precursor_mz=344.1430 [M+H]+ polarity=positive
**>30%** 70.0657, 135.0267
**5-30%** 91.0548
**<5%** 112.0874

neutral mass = 343.1354
formula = C18H21N3O2S
groups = amide, thioether, benzene ring, pyrrolidine
smiles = CC(C)c1nc(C2CCCN2C(=O)C2Cc3ccccc3S2)no1
instrument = Bruker timsTOF Pro 2
collision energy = 40 eV
ccs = 176.8
